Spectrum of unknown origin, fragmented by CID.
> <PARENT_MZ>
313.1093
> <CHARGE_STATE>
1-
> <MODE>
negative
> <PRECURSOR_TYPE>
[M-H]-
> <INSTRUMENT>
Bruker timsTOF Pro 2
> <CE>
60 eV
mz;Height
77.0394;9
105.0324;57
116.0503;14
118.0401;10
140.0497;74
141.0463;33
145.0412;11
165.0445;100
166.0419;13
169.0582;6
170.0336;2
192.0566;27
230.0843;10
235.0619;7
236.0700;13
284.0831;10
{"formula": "C19H14N4O", "smiles": "O=C(Nc1c(-c2ccccc2)nc2ncccn12)c1ccccc1", "name": "N-{2-phenylimidazo[1,2-a]pyrimidin-3-yl}benzamide"}
